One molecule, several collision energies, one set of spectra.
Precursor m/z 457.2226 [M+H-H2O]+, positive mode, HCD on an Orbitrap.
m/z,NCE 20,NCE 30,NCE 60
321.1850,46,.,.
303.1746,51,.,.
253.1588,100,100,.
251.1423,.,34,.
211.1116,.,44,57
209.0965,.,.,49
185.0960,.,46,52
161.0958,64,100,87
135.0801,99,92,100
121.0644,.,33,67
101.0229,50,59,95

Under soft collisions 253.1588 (C18H21O+) leads; under hard collisions 135.0801 (C9H11O+) leads.
{"fragments": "321.1850 C22H25O2+; 303.1746 C22H23O+; 253.1588 C18H21O+; 251.1423 C18H19O+; 211.1116 C15H15O+; 209.0965 C15H13O+; 185.0960 C13H13O+; 161.0958 C11H13O+", "formula": "C26H34O8", "smiles": "CC1CC2C(C(O)CC3(C)C2CCC3(O)C(=O)COC(=O)CCC(=O)O)C2(C)C=CC(=O)C=C12", "name": "Methylprednisolone hemisuccinate"}
